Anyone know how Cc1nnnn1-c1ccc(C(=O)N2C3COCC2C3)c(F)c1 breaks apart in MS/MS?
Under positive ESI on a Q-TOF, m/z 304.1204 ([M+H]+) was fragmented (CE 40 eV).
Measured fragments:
strong (>30%): 135.0484 149.0514 177.0471
medium (5-30%): 108.0244 122.0402 163.0429 205.0785 261.1047
